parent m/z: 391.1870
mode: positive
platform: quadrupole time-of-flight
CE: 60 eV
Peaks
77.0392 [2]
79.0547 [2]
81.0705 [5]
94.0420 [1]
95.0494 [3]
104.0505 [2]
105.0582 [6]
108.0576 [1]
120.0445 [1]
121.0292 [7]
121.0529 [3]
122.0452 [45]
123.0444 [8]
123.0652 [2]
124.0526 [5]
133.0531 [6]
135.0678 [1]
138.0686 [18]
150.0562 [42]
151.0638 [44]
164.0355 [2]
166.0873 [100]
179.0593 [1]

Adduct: [M+H]+
Neutral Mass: 390.1791
Formula: C20H26N2O6
Groups: carboxylic acid, amide, lactam, methoxy, benzene ring
Smiles: COc1ccc(N2CC(C(=O)NC3CCC(C(=O)O)CC3)CC2=O)cc1OC
Name: 4-[1-(3,4-dimethoxyphenyl)-5-oxopyrrolidine-3-amido]cyclohexane-1-carboxylic acid
